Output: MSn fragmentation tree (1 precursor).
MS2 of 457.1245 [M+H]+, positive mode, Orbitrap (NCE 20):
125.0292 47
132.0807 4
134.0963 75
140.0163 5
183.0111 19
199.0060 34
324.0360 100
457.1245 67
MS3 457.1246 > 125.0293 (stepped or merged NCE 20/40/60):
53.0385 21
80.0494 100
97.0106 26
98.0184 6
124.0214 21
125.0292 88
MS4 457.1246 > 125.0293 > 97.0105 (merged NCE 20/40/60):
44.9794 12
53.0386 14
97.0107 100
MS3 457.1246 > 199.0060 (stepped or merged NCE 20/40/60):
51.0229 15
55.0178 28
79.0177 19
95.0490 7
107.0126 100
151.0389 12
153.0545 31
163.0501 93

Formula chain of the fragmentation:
C23H25N2O4S2+ -(C17H18NO4S)-> C6H7NS+ -(CH2N)-> C5H5S+
C23H25N2O4S2+ -(C15H18N2S)-> C8H7O4S+
Proposed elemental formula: C23H24N2O4S2
Structure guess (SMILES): O=S(=O)(NCC(c1ccsc1)N1CCc2ccccc2C1)c1ccc2c(c1)OCCO2
